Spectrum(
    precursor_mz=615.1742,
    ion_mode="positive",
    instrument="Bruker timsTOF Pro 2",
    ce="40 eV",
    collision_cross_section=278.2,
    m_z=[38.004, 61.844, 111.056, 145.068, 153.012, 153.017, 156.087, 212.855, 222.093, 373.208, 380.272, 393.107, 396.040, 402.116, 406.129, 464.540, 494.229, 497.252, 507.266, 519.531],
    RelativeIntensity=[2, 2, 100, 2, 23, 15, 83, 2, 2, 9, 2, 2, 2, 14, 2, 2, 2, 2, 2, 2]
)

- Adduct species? [2M+H]+
- Mass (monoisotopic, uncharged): 307.0836
- State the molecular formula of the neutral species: C13H14ClN5O2
- Double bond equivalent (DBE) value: 9
- Can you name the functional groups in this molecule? amide, primary amine, benzene ring, aryl chloride
- Compound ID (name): 1-(2-aminoethyl)-N-(7-chloro-2,3-dihydro-1-benzofuran-3-yl)-1H-1,2,3-triazole-4-carboxamide
- What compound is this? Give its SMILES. C(CN)n1cc(C(=O)NC2COc3c(Cl)cccc32)nn1
